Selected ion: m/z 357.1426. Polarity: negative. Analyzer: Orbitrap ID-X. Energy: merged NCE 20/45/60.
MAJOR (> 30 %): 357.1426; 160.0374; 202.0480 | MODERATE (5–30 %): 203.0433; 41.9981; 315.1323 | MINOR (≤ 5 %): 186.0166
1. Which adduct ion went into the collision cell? [M-H]-
2. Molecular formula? C17H21F3N2O3
3. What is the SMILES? CC(=O)Nc1cc(C(=O)NC2CCC(CO)CC2)cc(C(F)(F)F)c1
